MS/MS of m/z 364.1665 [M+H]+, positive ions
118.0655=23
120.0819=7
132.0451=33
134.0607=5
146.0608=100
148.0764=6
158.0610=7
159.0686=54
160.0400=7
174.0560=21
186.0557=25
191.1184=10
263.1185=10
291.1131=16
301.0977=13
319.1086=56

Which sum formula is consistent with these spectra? C21H21N3O3. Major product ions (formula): 319.1086 C19H15N2O3+; 186.0557 C11H8NO2+; 159.0686 C10H9NO+; 146.0608 C9H8NO+; 132.0451 C8H6NO+. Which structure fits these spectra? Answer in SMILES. CCNC(=O)c1ccc(C)c(NC(=O)Cn2ccc(=O)c3ccccc32)c1. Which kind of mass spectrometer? Bruker timsTOF Pro 2. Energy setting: 40 eV. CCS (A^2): 182.8.
